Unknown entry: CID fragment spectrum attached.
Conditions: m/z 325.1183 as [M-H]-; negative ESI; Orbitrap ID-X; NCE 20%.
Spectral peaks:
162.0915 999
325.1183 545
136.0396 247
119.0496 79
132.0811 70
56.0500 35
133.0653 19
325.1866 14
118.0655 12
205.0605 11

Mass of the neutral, [M-H]- basis: 325.1183 + 1.0073 = 326.1256 Da
Only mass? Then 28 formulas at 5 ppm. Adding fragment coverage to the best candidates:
C12H19N6O3P -0.1 ppm, 100%
C11H15FN8O3 +1.4 ppm, 100%
C18H18N2O4 -3.3 ppm, 100%
C9H20FN6O4P -3.7 ppm, 100%
C14H14N8O2 +4.9 ppm, 99%
Candidate C18H18N2O4 preferred (-3.3 ppm, RDBE 11); candidates such as C12H19N6O3P achieve the same coverage only with more heteroatom kinds.
Here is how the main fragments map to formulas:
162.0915 C10H12NO-, loss of C8H5NO3
136.0396 C7H6NO2-, loss of C11H11NO2
132.0811 C9H10N-, loss of C9H7NO4
119.0496 C8H7O-, loss of C10H10N2O3
56.0500 C3H6N-, loss of C15H11NO4
Cleaved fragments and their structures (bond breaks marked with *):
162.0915 *N1CCOC(c2ccccc2)C1
136.0396 *Nc1ccc2c(c1)OCO2
Hence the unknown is O=C(Nc1ccc2c(c1)OCO2)N1CCOC(c2ccccc2)C1, corresponding to C18H18N2O4.
